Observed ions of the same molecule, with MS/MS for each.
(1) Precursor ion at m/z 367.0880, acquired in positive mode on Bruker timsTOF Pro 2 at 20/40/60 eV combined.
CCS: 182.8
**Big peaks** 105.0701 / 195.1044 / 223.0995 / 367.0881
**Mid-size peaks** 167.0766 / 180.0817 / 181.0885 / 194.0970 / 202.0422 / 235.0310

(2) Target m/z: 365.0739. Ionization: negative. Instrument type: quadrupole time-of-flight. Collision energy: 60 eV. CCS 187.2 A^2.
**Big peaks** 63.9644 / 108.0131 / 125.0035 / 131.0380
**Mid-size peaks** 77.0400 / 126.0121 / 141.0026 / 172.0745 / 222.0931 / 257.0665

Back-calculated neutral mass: 366.0807 from 367.0880 as [M+H]+, 366.0812 from 365.0739 as [M-H]-.
Which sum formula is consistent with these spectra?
C17H19ClN2O3S
Interpreted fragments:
from the [M+H]+ precursor, 194.0970 C14H12N+, 105.0701 C8H9+
Annotated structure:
CN(C)S(=O)(=O)c1cc(NC(=O)CCc2ccccc2)ccc1Cl
